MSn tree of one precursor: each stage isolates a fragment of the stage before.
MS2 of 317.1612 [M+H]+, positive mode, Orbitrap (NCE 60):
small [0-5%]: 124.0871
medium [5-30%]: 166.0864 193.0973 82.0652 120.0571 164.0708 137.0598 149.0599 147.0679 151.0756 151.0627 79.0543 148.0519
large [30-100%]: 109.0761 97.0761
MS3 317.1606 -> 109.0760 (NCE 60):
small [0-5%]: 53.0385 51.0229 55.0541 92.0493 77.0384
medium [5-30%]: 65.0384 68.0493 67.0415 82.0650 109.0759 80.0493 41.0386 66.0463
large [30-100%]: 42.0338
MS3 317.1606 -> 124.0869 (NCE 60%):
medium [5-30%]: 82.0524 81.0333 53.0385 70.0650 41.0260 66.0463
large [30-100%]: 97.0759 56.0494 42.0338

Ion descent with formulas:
C16H21N4O3+ -(C10H12N2O3)-> C6H9N2+
C16H21N4O3+ -(C10H11NO3)-> C6H10N3+
Question: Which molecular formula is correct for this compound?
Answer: C16H20N4O3
Question: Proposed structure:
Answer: COc1ccc(C=NNC(=O)Cn2nc(C)cc2C)c(OC)c1
Question: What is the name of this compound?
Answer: N'-(2,4-dimethoxybenzylidene)-2-(3,5-dimethyl-1H-pyrazol-1-yl)acetohydrazide
